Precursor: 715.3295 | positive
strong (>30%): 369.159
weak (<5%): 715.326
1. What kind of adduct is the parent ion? [2M+Na]+
2. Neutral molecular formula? C19H23FN2O3
3. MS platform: Bruker timsTOF Pro 2
4. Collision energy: stepped 20/40/60 eV
5. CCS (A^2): 257.1
